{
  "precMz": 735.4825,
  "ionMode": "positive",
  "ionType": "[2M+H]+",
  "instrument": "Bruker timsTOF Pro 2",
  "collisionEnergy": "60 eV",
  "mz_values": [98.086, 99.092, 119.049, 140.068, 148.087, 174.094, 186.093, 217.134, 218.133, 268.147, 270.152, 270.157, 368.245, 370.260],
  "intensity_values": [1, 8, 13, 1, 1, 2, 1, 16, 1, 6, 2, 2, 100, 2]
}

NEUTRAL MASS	367.2372
FORMULA	C21H29N5O
FRAGMENTS	368.245 C21H30N5O+, 268.147 C16H18N3O+, 217.134 C13H17N2O+, 119.049 C8H7O+, 99.092 C5H11N2+
GROUPS	amide, tertiary amine, benzene ring, piperidine, piperazine, pyrazole
SMILES	C1CCC(c2ccn[nH]2)CN1C(=O)c1cccc(CN2CCN(C)CC2)c1
